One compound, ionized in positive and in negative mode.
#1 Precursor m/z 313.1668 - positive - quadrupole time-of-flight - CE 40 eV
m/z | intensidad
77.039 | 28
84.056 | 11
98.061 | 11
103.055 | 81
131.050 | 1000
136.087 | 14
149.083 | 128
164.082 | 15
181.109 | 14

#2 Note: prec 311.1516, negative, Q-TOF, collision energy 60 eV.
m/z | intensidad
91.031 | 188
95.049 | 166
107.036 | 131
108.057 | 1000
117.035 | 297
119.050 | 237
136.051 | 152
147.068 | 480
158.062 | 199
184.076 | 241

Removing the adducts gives 312.1595 from 313.1668 as [M+H]+, 312.1589 from 311.1516 as [M-H]-.
Q: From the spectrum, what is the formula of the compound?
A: C17H20N4O2
Q: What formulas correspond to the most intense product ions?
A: from the [M+H]+ precursor, 149.083 C7H9N4+; 131.050 C9H7O+; 103.055 C8H7+
Q: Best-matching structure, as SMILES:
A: COC1CC(c2nc(C)n[nH]2)N(Cc2coc3ccccc23)C1
